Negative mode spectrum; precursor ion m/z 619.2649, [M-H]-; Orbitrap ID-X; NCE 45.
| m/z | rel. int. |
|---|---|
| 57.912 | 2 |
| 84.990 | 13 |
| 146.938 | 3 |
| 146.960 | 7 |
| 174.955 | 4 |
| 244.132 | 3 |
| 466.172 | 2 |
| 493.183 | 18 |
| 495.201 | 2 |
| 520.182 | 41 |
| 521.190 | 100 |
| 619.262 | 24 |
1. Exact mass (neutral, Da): 620.2723
2. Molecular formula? C33H35F3N6O3
3. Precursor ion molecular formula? C33H34F3N6O3-
4. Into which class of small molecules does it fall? Organoheterocyclic compounds > Benzimidazoles
5. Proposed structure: c1cccc(OC(F)(F)F)c1-c1ccc2[nH]nc(Nc3nc4cc(C(=O)NCCC(C)C)ccc4n3C3CCC(O)CC3)c2c1
6. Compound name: IRAK inhibitor 4
